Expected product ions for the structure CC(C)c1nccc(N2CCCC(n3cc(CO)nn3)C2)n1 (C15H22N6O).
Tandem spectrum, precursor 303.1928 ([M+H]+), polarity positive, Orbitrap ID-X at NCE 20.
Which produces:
150.103 4 C8H12N3+, 204.150 87 C12H18N3+,
205.157 16 C12H19N3+, 275.187 33,
303.193 100 C15H23N6O+
